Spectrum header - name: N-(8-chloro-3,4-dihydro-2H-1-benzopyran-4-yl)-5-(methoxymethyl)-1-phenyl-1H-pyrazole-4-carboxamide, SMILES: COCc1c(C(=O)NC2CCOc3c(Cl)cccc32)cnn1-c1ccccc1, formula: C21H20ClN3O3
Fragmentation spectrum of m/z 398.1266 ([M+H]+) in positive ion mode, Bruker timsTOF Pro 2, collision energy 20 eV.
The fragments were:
398.1279(10) = C21H21ClN3O3+,
366.1017(25) = C20H17ClN3O2+,
323.0954(5),
311.0595(6),
232.1090(10),
200.0825(100) = C11H10N3O+,
183.0561(5) = C11H7N2O+,
167.0267(27) = C9H8ClO+,
157.0767(3) = C10H9N2+
Collision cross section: 200.4
